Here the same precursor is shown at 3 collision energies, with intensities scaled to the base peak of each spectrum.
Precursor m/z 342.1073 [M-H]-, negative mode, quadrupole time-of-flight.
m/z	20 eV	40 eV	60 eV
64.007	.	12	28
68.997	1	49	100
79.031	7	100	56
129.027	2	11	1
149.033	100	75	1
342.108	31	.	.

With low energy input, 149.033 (C5H4F3N2-) is the prominent product ion; with high energy input, 68.997 (CF3-) is.
Question: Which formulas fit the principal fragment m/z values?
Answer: 149.033 C5H4F3N2-, 129.027 C5H3F2N2-, 79.031 C4H3N2-, 68.997 CF3-
Question: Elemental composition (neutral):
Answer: C15H16F3N3O3
Question: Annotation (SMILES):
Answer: COc1ccc(CNC(=O)c2cc(C(F)(F)F)nn2C)c(OC)c1
